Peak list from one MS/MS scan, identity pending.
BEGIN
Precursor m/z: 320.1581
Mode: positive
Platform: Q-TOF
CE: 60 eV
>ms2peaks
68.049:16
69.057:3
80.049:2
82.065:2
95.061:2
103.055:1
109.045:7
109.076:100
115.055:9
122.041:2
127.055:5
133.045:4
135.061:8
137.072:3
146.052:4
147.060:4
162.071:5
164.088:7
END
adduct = [M+H]+
neutral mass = 319.1496
precursor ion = C17H20F2N3O+
fragments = 162.071 C10H9FN+, 147.060 C10H8F+, 135.061 C9H8F+, 133.045 C9H6F+, 115.055 C9H7+, 109.076 C6H9N2+, 109.045 C7H6F+, 68.049 C4H6N+
diagnostic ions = 109.045 = fluorobenzyl
formula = C17H19F2N3O
rdbe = 9
groups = amide; benzene ring; pyrrolidine; pyrazole; aryl fluoride
smiles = Cc1n[nH]c(C)c1CC(=O)N1CCC(F)(c2ccccc2F)C1
